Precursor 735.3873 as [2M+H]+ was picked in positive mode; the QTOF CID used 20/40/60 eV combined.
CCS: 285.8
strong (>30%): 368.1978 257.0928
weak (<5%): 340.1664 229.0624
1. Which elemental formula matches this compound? C21H25N3O3
2. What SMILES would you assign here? CCOC(=O)c1cnn(-c2ccc(C(=O)N3CCCC4(CC4)C3)cc2)c1C
